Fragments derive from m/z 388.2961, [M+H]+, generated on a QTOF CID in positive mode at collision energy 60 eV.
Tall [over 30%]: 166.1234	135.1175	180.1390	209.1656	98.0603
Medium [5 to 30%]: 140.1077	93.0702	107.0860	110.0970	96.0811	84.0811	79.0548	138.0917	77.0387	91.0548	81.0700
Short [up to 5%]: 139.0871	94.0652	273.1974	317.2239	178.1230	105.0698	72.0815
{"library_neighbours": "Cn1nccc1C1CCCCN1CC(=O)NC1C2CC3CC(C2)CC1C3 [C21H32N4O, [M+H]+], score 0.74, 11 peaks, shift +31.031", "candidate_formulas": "C23H37N3O2 (+0.6 ppm), C20H38FN3O3 (-2.3 ppm), C21H42NO3P (-3.6 ppm), C20H41N3O2S (-8.1 ppm), C28H37N (-9.8 ppm); 15 CHNOPSFCl formulas within 10 ppm", "formula": "C23H37N3O2", "fragments": "180.1390 C11H18NO+, 166.1234 C10H16NO+, 135.1175 C10H15+", "diagnostic_ions": "84.0811 = tetrahydropyridinium (piperidine type)", "groups": "amide; tertiary amine; piperidine; pyrrolidine", "smiles": "O=C(CN1CCC(CC(=O)N2CCCC2)CC1)NC1C2CC3CC(C2)CC1C3"}
